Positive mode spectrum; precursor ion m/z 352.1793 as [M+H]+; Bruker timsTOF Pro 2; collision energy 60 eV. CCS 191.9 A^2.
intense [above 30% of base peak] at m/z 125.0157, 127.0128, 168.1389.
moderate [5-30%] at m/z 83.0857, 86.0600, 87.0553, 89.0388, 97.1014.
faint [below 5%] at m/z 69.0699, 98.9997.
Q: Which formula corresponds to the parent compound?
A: C18H26ClN3O2
Q: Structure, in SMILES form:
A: O=C(CC1CCCCC1)NCCNC(=O)NCc1ccccc1Cl
